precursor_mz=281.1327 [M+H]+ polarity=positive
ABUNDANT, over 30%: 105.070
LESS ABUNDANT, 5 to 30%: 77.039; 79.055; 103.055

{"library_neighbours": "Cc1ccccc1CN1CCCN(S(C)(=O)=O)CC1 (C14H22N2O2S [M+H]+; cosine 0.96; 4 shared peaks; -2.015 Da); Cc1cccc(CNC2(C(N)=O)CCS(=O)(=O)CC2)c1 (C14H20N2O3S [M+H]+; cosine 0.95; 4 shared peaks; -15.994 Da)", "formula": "C14H20N2O2S", "fragments": "105.070 C8H9+; 103.055 C8H7+; 79.055 C6H7+; 77.039 C6H5+", "diagnostic_ions": "77.039 = phenyl", "smiles": "CCNC(=O)NC(=O)C(C)SCc1ccccc1C", "instrument": "Bruker timsTOF Pro 2", "collision_energy": "20/40/60 eV combined"}
